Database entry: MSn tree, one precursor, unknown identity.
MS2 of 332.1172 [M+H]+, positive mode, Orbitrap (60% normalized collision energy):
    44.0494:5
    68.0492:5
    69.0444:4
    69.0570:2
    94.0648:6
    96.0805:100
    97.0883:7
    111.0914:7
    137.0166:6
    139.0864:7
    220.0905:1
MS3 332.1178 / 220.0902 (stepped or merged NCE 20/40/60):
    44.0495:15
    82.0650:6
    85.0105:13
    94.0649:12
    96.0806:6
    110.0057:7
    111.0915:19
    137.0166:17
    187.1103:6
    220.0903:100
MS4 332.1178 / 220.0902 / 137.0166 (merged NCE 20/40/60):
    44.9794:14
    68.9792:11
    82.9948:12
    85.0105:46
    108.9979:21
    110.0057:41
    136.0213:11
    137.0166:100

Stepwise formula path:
C15H18N5O2S+, minus C4H4N2O2 gives C11H14N3S+, minus C5H9N gives C6H5N2S+
1. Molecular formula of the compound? C15H17N5O2S
2. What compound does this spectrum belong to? 2-(3-METHYL-1,2,4-OXADIAZOL-5-YL)-1-{[3-(THIOPHEN-2-YL)-1,2,4-OXADIAZOL-5-YL]METHYL}PIPERIDINE
3. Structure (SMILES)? Cc1noc(C2CCCCN2Cc2nc(-c3cccs3)no2)n1
